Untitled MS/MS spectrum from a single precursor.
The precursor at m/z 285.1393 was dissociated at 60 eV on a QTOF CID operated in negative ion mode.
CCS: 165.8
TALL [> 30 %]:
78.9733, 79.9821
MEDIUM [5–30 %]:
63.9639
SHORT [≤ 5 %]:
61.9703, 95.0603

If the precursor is [M-H]-, then M = 285.1393 + 1.0073 = 286.1466 Da.
My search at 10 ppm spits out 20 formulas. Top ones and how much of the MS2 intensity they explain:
C12H22N4O2S +0.8 ppm, 100%
C9H23FN4O3S -3.2 ppm, 98%
C9H21ClF2N6 -6.5 ppm, 26%
C13H23N2O3P +6.8 ppm, 84%
Result: C12H22N4O2S explains the most MS/MS signal at +0.8 ppm, RDBE 4.
Peak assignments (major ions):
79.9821 H2NO2S-, loss of C12H19N3
78.9733 HNO2S-, loss of C12H20N3
63.9639 O2S-, loss of C12H21N4
61.9703 NOS-, loss of C12H21N3O
Fragment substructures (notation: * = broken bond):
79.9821 *S(N)(=O)=O
78.9733 *S(N)(=O)=O
It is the C12H22N4O2S compound drawn as Cc1cc(C2CCCN(CCCS(N)(=O)=O)C2)n[nH]1.
